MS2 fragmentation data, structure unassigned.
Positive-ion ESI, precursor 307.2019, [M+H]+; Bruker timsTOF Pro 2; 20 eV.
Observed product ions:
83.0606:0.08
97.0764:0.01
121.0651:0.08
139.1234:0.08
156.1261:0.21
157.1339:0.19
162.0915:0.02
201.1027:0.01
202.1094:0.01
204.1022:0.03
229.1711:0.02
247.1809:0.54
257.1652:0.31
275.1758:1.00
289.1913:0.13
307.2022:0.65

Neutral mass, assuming [M+H]+: 307.2019 - 1.0073 = 306.1946 Da.
10 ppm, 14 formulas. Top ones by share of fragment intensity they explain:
C17H26N2O3 +0.9 ppm, 87%
C12H27ClN6O +3.7 ppm, 46%
C11H27N6O2P +4.3 ppm, 43%
C10H23FN8O2 +6.0 ppm, 42%
Given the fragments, C17H26N2O3 is the most plausible formula (+0.9 ppm; RDBE 6).
The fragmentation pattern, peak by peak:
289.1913 C17H25N2O2+, loss of water (H2O)
275.1758 C16H23N2O2+, loss of methanol (CH4O)
257.1652 C16H21N2O+, loss of CH6O2
247.1809 C15H23N2O+, loss of C2H4O2
157.1339 C8H17N2O+, loss of C9H10O2
156.1261 C8H16N2O+, loss of C9H11O2
83.0606 C4H7N2+, loss of C13H20O3
Hence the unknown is COC(C(=O)N1CCN(CC(C)(C)O)CC1)c1ccccc1, corresponding to C17H26N2O3.
